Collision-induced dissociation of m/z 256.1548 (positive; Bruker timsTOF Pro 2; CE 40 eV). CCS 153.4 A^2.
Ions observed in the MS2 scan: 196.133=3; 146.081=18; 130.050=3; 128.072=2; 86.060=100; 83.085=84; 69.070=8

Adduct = [M+H]+
Neutral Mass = 255.1471
Precursor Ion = C13H22NO4+
Fragments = 196.133 C11H18NO2+; 146.081 C6H12NO3+; 86.060 C4H8NO+; 83.085 C6H11+; 69.070 C5H9+
Neutral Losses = C2H4O2 (acetic acid) to 196.133
Formula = C13H21NO4
Rdbe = 4
Groups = carboxylic acid; amide; morpholine
Smiles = C=C(C)CC(C)C(=O)N1CCOCC1CC(=O)O
